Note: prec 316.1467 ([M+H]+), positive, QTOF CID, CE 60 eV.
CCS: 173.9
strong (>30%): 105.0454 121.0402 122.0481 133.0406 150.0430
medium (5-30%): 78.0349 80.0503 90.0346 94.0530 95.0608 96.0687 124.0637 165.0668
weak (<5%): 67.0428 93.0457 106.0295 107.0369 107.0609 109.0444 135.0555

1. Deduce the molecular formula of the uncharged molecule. C17H18FN3O2
2. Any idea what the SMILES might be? COc1ccc(NC(=O)NC2CC2c2cccc(F)c2)c(C)n1
